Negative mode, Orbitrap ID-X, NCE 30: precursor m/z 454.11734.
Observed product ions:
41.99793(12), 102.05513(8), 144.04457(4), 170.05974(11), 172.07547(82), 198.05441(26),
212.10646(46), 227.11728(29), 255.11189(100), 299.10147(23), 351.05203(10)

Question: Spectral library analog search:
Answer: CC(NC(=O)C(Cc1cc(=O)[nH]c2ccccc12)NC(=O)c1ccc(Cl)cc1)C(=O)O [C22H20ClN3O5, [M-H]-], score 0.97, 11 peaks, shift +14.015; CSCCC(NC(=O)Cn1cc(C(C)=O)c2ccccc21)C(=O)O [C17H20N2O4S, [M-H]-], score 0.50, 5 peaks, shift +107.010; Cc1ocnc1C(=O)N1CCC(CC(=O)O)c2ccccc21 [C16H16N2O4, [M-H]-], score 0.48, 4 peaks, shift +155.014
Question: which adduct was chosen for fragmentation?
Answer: [M-H]-
Question: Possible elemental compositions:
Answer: C23H22ClN3O5 (-0.4 ppm), C23H28Cl2FNOS (-1.4 ppm), C15H22N9O4PS (-1.5 ppm), C19H29ClF2NO3PS (-3.6 ppm); 142 CHNOPSFCl formulas within 5 ppm
Question: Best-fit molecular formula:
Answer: C23H22ClN3O5
Question: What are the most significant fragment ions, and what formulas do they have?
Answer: 41.99793 CNO-
Question: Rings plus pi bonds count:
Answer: 14
Question: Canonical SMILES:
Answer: c1cccc2[nH]c(=O)cc(CC(NC(=O)c3ccc(Cl)cc3)C(=O)NC(CC)C(=O)O)c12
